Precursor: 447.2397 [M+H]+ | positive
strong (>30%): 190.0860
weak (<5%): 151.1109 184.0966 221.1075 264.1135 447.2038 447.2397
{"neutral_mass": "446.2318", "formula": "C26H30N4O3", "groups": "amide; aniline nitrogen; benzene ring; piperidine; morpholine; pyrimidine", "smiles": "Cc1nc2ccccc2c(=O)n1CC1CCN(C(=O)c2ccc(N3CCOCC3)cc2)CC1", "instrument": "Orbitrap ID-X", "collision_energy": "20% (normalized)"}
